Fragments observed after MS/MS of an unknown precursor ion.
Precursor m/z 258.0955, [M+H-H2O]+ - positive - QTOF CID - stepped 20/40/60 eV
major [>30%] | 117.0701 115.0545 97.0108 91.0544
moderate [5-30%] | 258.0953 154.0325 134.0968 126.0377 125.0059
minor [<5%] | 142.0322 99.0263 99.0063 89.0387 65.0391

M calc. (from [M+H-H2O]+): 258.0955 + 17.0033 = 275.0988 Da
Of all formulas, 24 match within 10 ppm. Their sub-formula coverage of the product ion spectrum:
C12H18FNO3S -1.3 ppm, 99%
C6H19FN5O2PS +2.5 ppm, 95%
C15H17NO2S +2.9 ppm, 99%
C8H14FN7OS +8.5 ppm, 93%
C12H21NO2S2 -9.4 ppm, 85%
Tied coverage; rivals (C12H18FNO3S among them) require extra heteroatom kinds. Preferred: C15H17NO2S, +2.9 ppm, RDBE 8.
Consistent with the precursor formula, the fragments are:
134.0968 C9H12N+, loss of C6H4OS
117.0701 C9H9+, loss of C6H7NOS
115.0545 C9H7+, loss of C6H9NOS
97.0108 C5H5S+, loss of C10H11NO
91.0544 C7H7+, loss of C8H9NOS; benzyl/tropylium
Interpreted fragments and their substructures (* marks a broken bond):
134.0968 *NCC(*)Cc1ccccc1
117.0701 *CC(*)Cc1ccccc1
115.0545 *CC(*)Cc1ccccc1
97.0108 *Cc1cccs1
The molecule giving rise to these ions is O=C(Cc1cccs1)NCC(O)Cc1ccccc1 (C15H17NO2S).
